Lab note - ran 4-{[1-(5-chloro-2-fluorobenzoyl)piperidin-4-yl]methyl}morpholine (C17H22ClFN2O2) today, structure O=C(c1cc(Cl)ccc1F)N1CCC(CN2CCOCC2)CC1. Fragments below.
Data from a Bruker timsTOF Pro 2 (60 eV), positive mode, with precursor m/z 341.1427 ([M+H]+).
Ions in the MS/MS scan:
+++ [> 30 %]: 128.9905; 156.9856
++ [5–30 %]: 108.9842
CCS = 176.1
